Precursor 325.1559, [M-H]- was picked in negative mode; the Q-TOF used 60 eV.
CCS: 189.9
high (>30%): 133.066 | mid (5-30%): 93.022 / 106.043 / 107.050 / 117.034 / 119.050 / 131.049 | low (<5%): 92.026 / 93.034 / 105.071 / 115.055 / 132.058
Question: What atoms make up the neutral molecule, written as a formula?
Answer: C19H22N2O3
Question: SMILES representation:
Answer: C(=O)(NCc1ccnc(OCCC)c1)C1COc2ccccc2C1
